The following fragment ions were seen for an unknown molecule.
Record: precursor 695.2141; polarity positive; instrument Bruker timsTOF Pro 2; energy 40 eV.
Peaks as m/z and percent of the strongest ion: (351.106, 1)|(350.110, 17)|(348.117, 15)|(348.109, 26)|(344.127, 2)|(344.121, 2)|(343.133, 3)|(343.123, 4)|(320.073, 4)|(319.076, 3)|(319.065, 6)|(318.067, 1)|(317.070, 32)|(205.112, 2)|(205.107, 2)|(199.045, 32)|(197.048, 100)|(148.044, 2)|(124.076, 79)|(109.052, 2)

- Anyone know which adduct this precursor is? [2M+H]+
- What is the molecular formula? C17H18ClN3O3
- SMILES: O(C)c1ccccc1NC(=O)CNc1cc(C(=O)NC)ccc1Cl
